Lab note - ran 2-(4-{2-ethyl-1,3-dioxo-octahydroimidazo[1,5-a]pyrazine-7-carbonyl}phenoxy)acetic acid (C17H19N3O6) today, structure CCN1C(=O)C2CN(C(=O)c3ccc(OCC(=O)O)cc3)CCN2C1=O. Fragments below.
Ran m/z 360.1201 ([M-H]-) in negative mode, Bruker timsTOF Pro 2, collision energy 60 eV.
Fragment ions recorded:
mz,intensity
93.036,351
118.030,306
127.051,387
132.046,498
139.052,999
162.057,141
